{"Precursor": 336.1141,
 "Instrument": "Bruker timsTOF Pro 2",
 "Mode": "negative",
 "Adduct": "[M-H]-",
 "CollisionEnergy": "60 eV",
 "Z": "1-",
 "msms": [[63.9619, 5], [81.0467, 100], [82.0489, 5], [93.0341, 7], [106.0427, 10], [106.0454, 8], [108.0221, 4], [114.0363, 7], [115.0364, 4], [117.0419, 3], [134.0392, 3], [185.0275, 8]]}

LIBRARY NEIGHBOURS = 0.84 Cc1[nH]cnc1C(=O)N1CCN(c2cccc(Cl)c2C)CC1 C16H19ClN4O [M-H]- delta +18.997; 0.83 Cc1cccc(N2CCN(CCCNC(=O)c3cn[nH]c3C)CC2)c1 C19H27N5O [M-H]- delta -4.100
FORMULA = C14H19N5O3S
PRECURSOR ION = C14H18N5O3S-
FRAGMENTS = 185.0275 C8H9O3S-; 106.0427 C5H4N3-; 93.0341 C6H5O-; 63.9619 O2S-
GROUPS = sulfonamide, benzene ring
SMILES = c1(OCC)ccc(S(=O)(=O)NC(C)c2nnnn2C2CC2)cc1
